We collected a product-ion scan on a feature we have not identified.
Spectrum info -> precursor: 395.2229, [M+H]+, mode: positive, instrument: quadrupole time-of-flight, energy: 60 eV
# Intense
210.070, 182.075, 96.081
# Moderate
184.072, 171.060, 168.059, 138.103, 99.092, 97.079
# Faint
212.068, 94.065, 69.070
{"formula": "C18H30N6O2S", "smiles": "CC(C)NC(=O)CN1CCN(C(=O)CSc2nnc3n2CCCCC3)CC1"}
